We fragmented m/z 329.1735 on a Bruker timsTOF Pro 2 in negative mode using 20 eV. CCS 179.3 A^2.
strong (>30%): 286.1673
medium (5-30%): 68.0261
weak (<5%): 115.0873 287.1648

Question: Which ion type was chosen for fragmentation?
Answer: [M-H]-
Question: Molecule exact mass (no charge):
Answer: 330.1804
Question: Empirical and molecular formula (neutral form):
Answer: C16H22N6O2
Question: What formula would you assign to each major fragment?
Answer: 286.1673 C15H20N5O-; 115.0873 C5H11N2O-; 68.0261 C2H2N3-
Question: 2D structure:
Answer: CC(C)C(NC(N)=O)C(=O)NCc1ccccc1Cn1cncn1
